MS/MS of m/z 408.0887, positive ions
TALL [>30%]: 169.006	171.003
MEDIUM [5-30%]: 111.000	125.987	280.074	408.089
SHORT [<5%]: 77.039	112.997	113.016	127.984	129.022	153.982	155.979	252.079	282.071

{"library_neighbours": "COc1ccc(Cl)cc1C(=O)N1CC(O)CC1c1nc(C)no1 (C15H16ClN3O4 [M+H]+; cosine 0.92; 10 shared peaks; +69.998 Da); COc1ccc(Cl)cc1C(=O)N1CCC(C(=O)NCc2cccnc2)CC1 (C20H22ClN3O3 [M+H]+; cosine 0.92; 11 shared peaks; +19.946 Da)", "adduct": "[M+H]+", "neutral_mass": "407.0803", "formula": "C19H19Cl2N3O3", "rdbe": "11", "smiles": "COc1ccc(Cl)cc1C(=O)N1CCC(C(=O)Nc2ccc(Cl)cn2)CC1", "name": "1-(5-chloro-2-methoxybenzoyl)-N-(5-chloropyridin-2-yl)piperidine-4-carboxamide", "instrument": "Bruker timsTOF Pro 2", "collision_energy": "stepped 20/40/60 eV", "ccs": "188.6"}
